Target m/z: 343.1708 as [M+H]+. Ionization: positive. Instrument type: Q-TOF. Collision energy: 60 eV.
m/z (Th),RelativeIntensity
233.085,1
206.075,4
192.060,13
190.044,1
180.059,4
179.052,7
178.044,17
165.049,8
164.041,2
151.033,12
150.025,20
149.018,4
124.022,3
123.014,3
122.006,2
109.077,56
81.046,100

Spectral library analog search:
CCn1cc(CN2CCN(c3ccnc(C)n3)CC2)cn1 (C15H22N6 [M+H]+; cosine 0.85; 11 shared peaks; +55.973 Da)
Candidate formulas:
C21H23FO3 (+1.2 ppm), C19H25F3S (+1.8 ppm), C17H22N6S (+2.5 ppm), C24H22O2 (+4.5 ppm), C14H18N10O (-8.7 ppm); 53 CHNOPSFCl formulas within 10 ppm
Deduce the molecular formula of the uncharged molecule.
C17H22N6S
Product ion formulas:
206.075 C10H12N3S+, 192.060 C9H10N3S+, 179.052 C8H9N3S+, 178.044 C8H8N3S+, 151.033 C7H7N2S+, 150.025 C7H6N2S+, 109.077 C6H9N2+, 81.046 C4H5N2+
Identify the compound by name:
1-[(1-ethyl-1H-pyrazol-4-yl)methyl]-4-{6-methylthieno[2,3-d]pyrimidin-4-yl}piperazine
Report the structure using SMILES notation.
CCn1cc(CN2CCN(c3ncnc4sc(C)cc34)CC2)cn1
